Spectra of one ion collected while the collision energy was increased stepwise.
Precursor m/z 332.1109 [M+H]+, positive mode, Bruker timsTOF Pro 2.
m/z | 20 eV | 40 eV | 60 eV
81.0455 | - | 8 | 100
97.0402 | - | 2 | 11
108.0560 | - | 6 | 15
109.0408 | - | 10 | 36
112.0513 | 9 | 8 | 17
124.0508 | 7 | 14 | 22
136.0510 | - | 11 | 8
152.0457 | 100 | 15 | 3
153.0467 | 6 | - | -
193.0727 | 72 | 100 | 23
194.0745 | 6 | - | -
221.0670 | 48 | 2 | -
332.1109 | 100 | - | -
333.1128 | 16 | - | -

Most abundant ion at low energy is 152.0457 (C6H6N3O2+); at high energy it is 81.0455 (C4H5N2+).
FRAGMENTS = 221.0670 C9H9N4O3+; 193.0727 C8H9N4O2+; 152.0457 C6H6N3O2+; 136.0510 C6H6N3O+; 124.0508 C5H6N3O+; 112.0513 C4H6N3O+; 108.0560 C5H6N3+; 97.0402 C4H5N2O+
FORMULA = C13H13N7O4
SMILES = Cn1c(=O)c2c(ncn2CC(=O)Nc2ccc(O)nn2)n(C)c1=O
